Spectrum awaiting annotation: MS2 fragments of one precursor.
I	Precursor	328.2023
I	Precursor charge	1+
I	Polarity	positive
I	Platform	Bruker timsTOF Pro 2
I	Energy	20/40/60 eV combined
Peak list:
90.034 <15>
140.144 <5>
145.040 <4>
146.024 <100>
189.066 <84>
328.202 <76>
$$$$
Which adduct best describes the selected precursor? [M+H]+
Give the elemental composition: C19H25N3O2
Propose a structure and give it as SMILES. O=c1c2ccccc2nc(N2CCC3CCCCC3C2)n1CCO
